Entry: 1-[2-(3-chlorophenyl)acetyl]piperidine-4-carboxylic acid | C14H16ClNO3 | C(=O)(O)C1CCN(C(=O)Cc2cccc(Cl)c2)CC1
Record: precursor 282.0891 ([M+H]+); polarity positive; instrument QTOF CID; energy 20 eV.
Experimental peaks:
84.081 45 C5H10N+
112.076 307 C6H10NO+
125.016 133 C7H6Cl+
130.087 999 C6H12NO2+
236.084 36 C13H15ClNO+
282.090 852 C14H17ClNO3+
CCS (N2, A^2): 164.0
